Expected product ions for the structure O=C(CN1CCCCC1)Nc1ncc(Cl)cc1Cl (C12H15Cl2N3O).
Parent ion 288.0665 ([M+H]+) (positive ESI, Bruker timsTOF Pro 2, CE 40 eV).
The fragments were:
mz=202.9778 relInt=7, mz=174.9830 relInt=8, mz=126.0919 relInt=9, mz=98.0966 relInt=100,
mz=70.0651 relInt=5
Ion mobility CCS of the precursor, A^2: 164.9
